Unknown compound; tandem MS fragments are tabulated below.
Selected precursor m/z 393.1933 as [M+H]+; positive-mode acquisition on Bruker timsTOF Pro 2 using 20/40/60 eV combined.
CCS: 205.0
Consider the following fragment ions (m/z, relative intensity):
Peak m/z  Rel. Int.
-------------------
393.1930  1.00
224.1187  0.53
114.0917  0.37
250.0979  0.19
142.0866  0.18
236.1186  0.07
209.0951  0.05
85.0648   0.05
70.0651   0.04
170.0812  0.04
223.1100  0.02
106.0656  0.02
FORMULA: C22H24N4O3
SMILES: Cn1c(-c2ccc(NC(=O)CN3CCCCC(O)C3=O)cc2)nc2ccccc21
